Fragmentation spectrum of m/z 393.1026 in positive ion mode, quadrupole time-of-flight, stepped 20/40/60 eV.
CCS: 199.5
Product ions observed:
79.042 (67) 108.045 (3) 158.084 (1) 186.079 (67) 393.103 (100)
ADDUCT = [M+H]+
NEUTRAL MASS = 392.0943
FRAGMENTS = 186.079 C11H10N2O+; 79.042 C5H5N+
FORMULA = C20H16N4O3S
RDBE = 15
SMILES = c1cc(Oc2ccncc2)ccc1NS(=O)(=O)c1cnn(-c2ccccc2)c1
